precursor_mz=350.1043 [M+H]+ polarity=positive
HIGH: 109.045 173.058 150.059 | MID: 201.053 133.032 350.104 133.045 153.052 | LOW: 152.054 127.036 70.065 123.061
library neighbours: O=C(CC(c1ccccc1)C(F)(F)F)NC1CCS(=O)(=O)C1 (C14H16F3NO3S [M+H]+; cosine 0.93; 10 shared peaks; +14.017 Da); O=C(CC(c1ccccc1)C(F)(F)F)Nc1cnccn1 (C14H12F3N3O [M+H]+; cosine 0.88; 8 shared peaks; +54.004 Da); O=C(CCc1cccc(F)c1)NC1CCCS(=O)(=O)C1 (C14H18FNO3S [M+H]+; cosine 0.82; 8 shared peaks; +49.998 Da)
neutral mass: 349.0959
formula: C15H18F3NO3S
smiles: CC1(NC(=O)CC(c2ccccc2)C(F)(F)F)CCS(=O)(=O)C1
instrument: Bruker timsTOF Pro 2
collision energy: 20/40/60 eV combined
ccs: 170.1
